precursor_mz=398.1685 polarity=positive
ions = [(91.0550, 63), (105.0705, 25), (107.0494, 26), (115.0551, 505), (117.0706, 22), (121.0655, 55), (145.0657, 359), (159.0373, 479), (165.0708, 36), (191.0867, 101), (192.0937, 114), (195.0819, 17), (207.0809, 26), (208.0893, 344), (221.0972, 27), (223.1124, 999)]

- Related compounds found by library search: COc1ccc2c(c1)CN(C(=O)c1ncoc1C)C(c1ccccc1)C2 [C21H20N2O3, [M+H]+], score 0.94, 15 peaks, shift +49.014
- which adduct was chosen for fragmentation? [M+H]+
- Formulas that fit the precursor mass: C22H21F2N3O2 (+2.6 ppm), C12H28ClN9S2 (+3.7 ppm), C14H28F4NO5P (-7.3 ppm), C14H28F5N3S2 (-8.2 ppm); 108 CHNOPSFCl formulas within 10 ppm
- Deduce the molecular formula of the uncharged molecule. C22H21F2N3O2
- What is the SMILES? COc1ccc2c(c1)CN(C(=O)c1ccn(CC(F)F)n1)C(c1ccccc1)C2
- Instrument: Bruker timsTOF Pro 2
- Collision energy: 40 eV
- CCS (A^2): 193.7
